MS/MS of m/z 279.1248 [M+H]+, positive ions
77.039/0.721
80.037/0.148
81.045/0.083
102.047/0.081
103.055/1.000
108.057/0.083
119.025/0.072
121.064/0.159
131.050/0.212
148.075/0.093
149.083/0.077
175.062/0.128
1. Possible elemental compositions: C16H14N4O (+2.7 ppm), C12H19FO6 (+3.4 ppm), C11H20FN2O3P (-7.3 ppm), C12H20ClFN2O2 (-7.9 ppm); 23 CHNOPSFCl formulas within 10 ppm
2. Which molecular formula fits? C16H14N4O
3. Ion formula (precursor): C16H15N4O+
4. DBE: 12
5. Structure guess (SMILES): n1c(C)nc2ccc(NC(=O)c3ccc(C=C)cc3)cn12
6. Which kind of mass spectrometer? Bruker timsTOF Pro 2
7. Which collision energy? 60 eV
8. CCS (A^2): 169.9
